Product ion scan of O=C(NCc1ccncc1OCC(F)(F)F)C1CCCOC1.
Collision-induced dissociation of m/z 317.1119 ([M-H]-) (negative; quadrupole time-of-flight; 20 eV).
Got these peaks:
# BIG PEAKS (over 30%)
147.036, 152.071, 257.093 [C14H13N2O3-]
# MID-SIZE PEAKS (5 to 30%)
145.040 [C8H5N2O-], 163.031 [C8H4FN2O-], 165.047 [C8H6FN2O-], 277.099 [C14H14FN2O3-]
Collision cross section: 179.8
